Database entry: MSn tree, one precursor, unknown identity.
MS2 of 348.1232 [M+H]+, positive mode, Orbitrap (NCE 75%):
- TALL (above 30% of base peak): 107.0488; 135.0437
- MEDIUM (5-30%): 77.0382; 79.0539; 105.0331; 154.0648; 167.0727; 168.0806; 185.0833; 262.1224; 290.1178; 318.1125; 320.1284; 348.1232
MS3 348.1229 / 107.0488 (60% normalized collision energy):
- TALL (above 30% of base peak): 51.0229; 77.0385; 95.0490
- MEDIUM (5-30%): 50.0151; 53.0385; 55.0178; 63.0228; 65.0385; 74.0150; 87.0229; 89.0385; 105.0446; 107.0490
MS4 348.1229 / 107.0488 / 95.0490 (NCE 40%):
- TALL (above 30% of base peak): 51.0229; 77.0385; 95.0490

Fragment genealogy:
C21H18NO4+, minus C14H11NO3 gives C7H7O+, minus C gives C6H7O+
What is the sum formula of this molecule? C21H17NO4. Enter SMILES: c12ccc(Cc3cncc(Cc4ccc5c(c4)OCO5)c3)cc1OCO2.
